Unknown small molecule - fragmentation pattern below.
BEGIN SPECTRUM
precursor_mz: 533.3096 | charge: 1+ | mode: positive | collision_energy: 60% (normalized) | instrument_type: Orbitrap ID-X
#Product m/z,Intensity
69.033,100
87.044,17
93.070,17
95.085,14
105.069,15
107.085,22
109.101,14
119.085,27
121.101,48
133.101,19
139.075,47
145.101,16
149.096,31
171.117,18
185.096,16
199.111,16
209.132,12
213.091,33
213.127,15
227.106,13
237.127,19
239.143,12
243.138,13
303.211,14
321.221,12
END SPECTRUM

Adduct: [M+H]+
Formula: C30H44O8
Smiles: CC(CC(=O)CC(C)C1CC(=O)C2(C)C3=C(C(=O)C(O)C12C)C1(C)CCC(O)C(C)(C)C1CC3O)C(=O)O
Name: Ganoderic Acid G
Reported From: Ganoderma lucidum
